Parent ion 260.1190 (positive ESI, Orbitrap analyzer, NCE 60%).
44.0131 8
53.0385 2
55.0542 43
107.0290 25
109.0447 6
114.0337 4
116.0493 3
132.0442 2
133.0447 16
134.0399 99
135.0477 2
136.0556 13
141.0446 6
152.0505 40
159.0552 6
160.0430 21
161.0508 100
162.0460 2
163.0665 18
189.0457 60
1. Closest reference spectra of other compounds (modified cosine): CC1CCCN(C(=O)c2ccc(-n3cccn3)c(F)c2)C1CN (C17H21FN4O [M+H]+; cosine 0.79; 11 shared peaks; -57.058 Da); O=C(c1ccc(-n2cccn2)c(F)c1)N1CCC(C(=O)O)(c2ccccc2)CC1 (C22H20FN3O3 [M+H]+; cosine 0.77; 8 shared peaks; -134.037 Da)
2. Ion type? [M+H]+
3. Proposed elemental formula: C14H14FN3O
4. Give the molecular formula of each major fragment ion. 189.0457 C10H6FN2O+, 161.0508 C9H6FN2+, 152.0505 C8H7FNO+, 134.0399 C8H5FN+, 55.0542 C4H7+
5. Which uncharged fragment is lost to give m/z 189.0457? C4H9N
6. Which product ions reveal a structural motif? 109.0447 = fluorobenzyl
7. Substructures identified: amide; benzene ring; pyrazole; aryl fluoride
8. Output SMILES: O=C(NCC1CC1)c1cc(-c2ccn[nH]2)ccc1F
